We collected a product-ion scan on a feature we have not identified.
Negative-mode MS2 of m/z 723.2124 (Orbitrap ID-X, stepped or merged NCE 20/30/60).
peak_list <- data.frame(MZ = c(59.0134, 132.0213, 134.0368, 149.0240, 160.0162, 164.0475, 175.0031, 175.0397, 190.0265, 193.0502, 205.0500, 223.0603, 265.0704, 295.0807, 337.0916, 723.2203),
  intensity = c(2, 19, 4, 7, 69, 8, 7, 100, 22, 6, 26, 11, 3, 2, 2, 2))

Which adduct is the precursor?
[M-H]-
Exact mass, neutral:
724.2215
What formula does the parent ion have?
C33H39O18-
Which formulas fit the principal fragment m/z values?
223.0603 C11H11O5-, 205.0500 C11H9O4-, 190.0265 C10H6O4-, 175.0397 C10H7O3-, 175.0031 C9H3O4-, 164.0475 C9H8O3-, 160.0162 C9H4O3-, 132.0213 C8H4O2-
Which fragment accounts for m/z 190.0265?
C10H6O4-
Based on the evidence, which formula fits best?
C33H40O18
NP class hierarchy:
Shikimates and Phenylpropanoids > Phenylpropanoids (C6-C3) > Cinnamic acids and derivatives
Candidate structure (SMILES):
COc1cc(C=CC(=O)OC2C(OC(=O)C=Cc3cc(OC)c(O)c(OC)c3)OC(COC3OC(CO)C(O)C(O)C3O)C(O)C2O)ccc1O
Library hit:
1-Sinapoyl-2-feruloylgentiobiose
Which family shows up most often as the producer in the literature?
Brassicaceae
